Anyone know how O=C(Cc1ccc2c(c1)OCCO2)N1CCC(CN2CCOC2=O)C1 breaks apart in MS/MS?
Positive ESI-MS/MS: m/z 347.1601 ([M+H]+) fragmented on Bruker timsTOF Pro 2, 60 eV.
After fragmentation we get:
77.039, 13.9;
91.055, 4.4;
93.070, 3.9;
100.040, 6.1;
103.055, 4.0;
105.034, 6.8;
121.066, 11.9;
123.045, 26.8;
131.050, 5.8;
142.087, 5.5;
149.061, 100.0;
171.114, 9.0
CCS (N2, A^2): 180.9
